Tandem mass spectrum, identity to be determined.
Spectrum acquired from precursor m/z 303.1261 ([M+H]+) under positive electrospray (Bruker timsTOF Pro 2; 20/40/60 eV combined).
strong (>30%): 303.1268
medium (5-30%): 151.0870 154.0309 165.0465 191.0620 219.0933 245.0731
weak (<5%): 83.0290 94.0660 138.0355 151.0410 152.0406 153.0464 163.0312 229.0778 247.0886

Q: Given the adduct [M+H]+, what is the neutral mass? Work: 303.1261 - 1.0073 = 302.1188 Da.
Q: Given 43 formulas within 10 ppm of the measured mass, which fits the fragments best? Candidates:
C7H17ClF2N8O +2.1 ppm, 80%
C15H15FN4O2 +3.0 ppm, 93%
C10H16ClFN8 +5.9 ppm, 80%
C8H12F2N10O +8.1 ppm, 70%
C10H18N6O3S +9.0 ppm, 87%
C15H15FN4O2 (+3.0 ppm, RDBE 10) gives the best fit to the product ions.
Annotated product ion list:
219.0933 C12H12FN2O+, loss of C3H4N2O
191.0620 C10H8FN2O+, loss of C5H8N2O
165.0465 C8H6FN2O+, loss of C7H10N2O
153.0464 C7H6FN2O+, loss of C8H10N2O
151.0870 C8H11N2O+, loss of C7H5FN2O
Proposed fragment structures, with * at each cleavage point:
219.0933 *C1CCCN(c2nc3c(F)cccc3o2)C1
153.0464 *N(*)c1nc2c(F)cccc2o1
151.0870 *CCCC(C*)c1nc(C)no1
In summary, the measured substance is Cc1noc(C2CCCN(c3nc4c(F)cccc4o3)C2)n1, of composition C15H15FN4O2.
A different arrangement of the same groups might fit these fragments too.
